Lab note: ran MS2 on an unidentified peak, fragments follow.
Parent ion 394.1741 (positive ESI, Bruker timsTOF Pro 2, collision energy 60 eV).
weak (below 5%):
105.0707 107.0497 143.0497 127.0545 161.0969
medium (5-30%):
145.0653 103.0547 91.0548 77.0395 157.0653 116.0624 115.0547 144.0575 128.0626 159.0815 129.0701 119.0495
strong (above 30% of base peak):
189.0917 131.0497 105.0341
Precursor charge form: [M+H]+
Assigned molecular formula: C20H22F3N3O2
Can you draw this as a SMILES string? Cc1cc2n(n1)C(C(F)(F)F)CCN2C(=O)c1ccc(C2CCCOC2)cc1
